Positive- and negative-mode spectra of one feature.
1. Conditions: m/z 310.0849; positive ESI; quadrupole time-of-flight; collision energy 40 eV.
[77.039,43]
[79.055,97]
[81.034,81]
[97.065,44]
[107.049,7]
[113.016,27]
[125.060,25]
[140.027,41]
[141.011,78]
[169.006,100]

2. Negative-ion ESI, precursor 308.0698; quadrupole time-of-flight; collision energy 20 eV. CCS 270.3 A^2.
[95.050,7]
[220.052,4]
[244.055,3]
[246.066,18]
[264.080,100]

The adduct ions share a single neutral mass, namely 309.0776 from 310.0849 as [M+H]+; 309.0771 from 308.0698 as [M-H]-.
1. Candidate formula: C15H16ClNO4
2. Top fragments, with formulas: from the [M+H]+ precursor, 169.006 C8H6ClO2+, 141.011 C7H6ClO+, 97.065 C6H9O+, 81.034 C5H5O+, 79.055 C6H7+
3. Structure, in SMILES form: O=C(O)C(NC(=O)C1CC2CCC1O2)c1ccc(Cl)cc1
